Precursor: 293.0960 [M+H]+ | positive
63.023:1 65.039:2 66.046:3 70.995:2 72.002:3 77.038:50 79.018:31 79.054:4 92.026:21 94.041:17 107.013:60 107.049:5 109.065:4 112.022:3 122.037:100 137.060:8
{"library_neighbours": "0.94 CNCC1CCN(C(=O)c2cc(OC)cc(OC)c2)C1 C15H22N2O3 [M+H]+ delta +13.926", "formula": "C14H16N2O3S", "precursor_ion": "C14H17N2O3S+", "fragments": "137.060 C8H9O2+; 122.037 C7H6O2+; 94.041 C6H6O+; 92.026 C6H4O+; 77.038 C6H5+", "groups": "amide; methoxy; benzene ring; thiazole", "smiles": "COc1cc(OC)cc(C(=O)NCc2nc(C)cs2)c1", "instrument": "Bruker timsTOF Pro 2", "collision_energy": "60 eV", "ccs": "170.7"}
